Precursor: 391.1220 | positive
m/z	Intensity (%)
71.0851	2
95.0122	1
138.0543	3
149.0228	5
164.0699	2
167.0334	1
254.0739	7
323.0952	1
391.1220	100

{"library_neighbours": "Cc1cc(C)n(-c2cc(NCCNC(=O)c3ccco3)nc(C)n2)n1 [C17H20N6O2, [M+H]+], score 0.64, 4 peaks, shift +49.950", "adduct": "[M+H]+", "neutral_mass": "390.1150", "candidate_formulas": "C21H18N4O2S (-0.8 ppm), C15H17F3N4O5 (-1.0 ppm), C21H15F5N2 (-2.1 ppm), C15H24Cl2N6S (-3.3 ppm), C14H20F5N2O3P (+4.0 ppm); 75 CHNOPSFCl formulas within 5 ppm", "formula": "C21H18N4O2S", "fragments": "254.0739 C14H12N3S+; 138.0543 C7H8NO2+", "smiles": "O=C(c1ccco1)N1CCN(c2ncnc3scc(-c4ccccc4)c23)CC1", "instrument": "Orbitrap ID-X", "collision_energy": "NCE 20"}
